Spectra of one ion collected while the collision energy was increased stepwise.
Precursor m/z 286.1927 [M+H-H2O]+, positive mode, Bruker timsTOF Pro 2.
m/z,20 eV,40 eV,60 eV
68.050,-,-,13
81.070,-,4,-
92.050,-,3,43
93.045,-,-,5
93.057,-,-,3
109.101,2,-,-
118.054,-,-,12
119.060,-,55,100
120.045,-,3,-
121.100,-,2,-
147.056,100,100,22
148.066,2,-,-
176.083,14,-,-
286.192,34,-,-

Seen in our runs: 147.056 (C8H7N2O+) tops the low-energy scan, 119.060 (C7H7N2+) tops the high-energy scan.
- Major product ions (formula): 176.083 C9H10N3O+; 147.056 C8H7N2O+; 119.060 C7H7N2+; 118.054 C7H6N2+; 92.050 C6H6N+; 68.050 C4H6N+
- Which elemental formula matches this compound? C17H25N3O2
- Which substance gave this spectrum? 2-cyclopropyl-N-[2-(1-hydroxycyclopentyl)-2-methylpropyl]pyrimidine-5-carboxamide
- Propose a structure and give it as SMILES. CC(C)(CNC(=O)c1cnc(C2CC2)nc1)C1(O)CCCC1
